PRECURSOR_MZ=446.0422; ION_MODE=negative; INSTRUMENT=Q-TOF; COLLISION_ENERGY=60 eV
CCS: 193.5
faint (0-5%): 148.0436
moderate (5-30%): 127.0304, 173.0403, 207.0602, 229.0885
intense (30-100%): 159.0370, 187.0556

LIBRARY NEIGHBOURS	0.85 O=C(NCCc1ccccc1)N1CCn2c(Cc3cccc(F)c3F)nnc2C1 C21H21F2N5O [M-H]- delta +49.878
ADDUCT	[M-H]-
FORMULA	C19H16BrF2N5O
PRECURSOR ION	C19H15BrF2N5O-
FRAGMENTS	229.0885 C12H10FN4-, 159.0370 C9H4FN2-, 127.0304 C8H3N2-
SMILES	O=C(Nc1ccc(Br)cc1)N1CCn2c(Cc3cccc(F)c3F)nnc2C1
NAME	N-(4-bromophenyl)-3-[(2,3-difluorophenyl)methyl]-5H,6H,7H,8H-[1,2,4]triazolo[4,3-a]pyrazine-7-carboxamide
